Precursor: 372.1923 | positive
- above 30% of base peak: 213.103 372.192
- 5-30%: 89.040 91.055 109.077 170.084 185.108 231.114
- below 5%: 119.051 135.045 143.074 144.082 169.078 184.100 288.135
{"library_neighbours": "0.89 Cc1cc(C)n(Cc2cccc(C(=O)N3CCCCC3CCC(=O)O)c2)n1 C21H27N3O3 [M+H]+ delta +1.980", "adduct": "[M+H]+", "neutral_mass": "371.1845", "candidate_formulas": "C15H28F3N3O2S (-1.1 ppm), C20H25N3O4 (+1.4 ppm), C16H29F3NO3P (+3.5 ppm), C14H27F2N3O6 (-4.8 ppm), C10H23F6N7O (-4.9 ppm); 61 CHNOPSFCl formulas within 10 ppm", "formula": "C20H25N3O4", "groups": "carboxylic acid; amide; benzene ring; pyrazole", "smiles": "Cc1cc(C)n(Cc2cccc(C(=O)N(CC(=O)O)C3CCOCC3)c2)n1", "instrument": "Bruker timsTOF Pro 2", "collision_energy": "stepped 20/40/60 eV", "ccs": "188.4"}
